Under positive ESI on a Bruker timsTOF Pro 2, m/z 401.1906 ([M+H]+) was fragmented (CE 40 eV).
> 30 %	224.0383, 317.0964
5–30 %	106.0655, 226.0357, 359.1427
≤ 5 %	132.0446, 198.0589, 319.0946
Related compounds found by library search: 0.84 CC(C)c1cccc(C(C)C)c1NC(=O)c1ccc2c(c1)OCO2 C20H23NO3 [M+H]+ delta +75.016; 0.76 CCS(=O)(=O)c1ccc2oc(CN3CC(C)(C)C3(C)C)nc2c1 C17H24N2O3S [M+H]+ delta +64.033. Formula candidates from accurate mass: C22H28N2O3S (+3.1 ppm), C21H30ClFO4 (+4.1 ppm), C17H26F2N6OS (-5.9 ppm); 106 CHNOPSFCl formulas within 10 ppm. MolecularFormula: C22H28N2O3S. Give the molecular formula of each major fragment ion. 359.1427 C19H23N2O3S+; 317.0964 C16H17N2O3S+; 224.0383 C10H10NO3S+; 106.0655 C7H8N+. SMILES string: CC(C)c1cccc(C(C)C)c1NC(=O)c1ccc(N2CCCS2(=O)=O)cc1.
